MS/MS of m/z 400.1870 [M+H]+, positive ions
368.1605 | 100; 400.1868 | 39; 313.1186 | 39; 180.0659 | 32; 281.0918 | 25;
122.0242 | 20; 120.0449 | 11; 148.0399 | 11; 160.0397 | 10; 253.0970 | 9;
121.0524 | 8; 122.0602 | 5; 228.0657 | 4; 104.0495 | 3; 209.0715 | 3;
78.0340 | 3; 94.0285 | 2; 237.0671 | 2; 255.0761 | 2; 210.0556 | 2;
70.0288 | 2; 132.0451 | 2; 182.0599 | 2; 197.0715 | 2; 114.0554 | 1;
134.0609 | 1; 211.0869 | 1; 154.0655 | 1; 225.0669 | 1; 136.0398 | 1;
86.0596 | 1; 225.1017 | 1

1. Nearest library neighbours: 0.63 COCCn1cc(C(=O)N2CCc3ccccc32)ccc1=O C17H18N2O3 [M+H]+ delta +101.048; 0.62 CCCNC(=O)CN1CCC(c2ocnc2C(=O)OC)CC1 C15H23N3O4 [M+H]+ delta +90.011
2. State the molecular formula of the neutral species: C21H25N3O5
3. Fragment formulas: 368.1605 C20H22N3O4+, 313.1186 C17H17N2O4+, 180.0659 C9H10NO3+
4. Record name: 1-(2-methoxyethyl)-N-[2-methyl-3-(morpholine-4-carbonyl)phenyl]-6-oxo-1,6-dihydropyridine-3-carboxamide
5. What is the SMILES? COCCn1cc(C(=O)Nc2cccc(C(=O)N3CCOCC3)c2C)ccc1=O
6. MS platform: Bruker timsTOF Pro 2
7. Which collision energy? 20/40/60 eV combined
8. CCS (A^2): 191.9
